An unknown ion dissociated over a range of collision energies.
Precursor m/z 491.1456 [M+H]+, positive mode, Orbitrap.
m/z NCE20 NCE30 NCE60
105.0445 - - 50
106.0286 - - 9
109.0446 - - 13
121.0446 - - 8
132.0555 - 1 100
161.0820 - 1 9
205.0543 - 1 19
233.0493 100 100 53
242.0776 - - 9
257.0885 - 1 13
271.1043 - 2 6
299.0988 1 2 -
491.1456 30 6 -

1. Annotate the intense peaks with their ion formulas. 257.0885 C15H11F2N2+, 233.0493 C10H9N4OS+, 205.0543 C9H9N4S+, 109.0446 C7H6F+
2. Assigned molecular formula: C25H20F2N6OS
3. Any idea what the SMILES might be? Cn1c(SCC(=O)N2N=C(c3ccc(F)cc3)CC2c2ccc(F)cc2)nnc1-c1ccncc1
